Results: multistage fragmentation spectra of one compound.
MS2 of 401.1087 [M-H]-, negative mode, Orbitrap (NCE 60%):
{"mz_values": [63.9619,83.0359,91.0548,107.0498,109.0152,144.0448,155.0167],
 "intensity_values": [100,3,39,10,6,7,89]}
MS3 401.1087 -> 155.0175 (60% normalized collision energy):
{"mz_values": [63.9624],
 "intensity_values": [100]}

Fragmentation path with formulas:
C19H18FN4O3S- -(C12H11FN4O)-> C7H7O2S-
Based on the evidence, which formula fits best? C19H19FN4O3S
Resolved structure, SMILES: Cc1ccc(S(=O)(=O)CCC(=O)Nc2ncn(Cc3cccc(F)c3)n2)cc1
